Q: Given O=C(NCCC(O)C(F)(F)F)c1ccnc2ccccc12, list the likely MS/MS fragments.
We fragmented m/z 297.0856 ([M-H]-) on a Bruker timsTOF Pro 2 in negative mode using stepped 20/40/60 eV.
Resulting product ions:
68.9968	87 [CF3-]
128.0515	39
171.0564	1000 [C10H7N2O-]
227.0840	80 [C13H11N2O2-]
297.0863	128 [C14H12F3N2O2-]
Ion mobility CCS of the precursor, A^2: 162.3
